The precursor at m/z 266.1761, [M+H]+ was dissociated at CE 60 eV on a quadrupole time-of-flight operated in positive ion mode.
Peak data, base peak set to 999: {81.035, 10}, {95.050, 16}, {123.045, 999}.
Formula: C15H23NO3
Smiles: Cc1coc(C)c1C(=O)NCC(O)C1CCCCC1
Name: N-(2-cyclohexyl-2-hydroxyethyl)-2,4-dimethylfuran-3-carboxamide
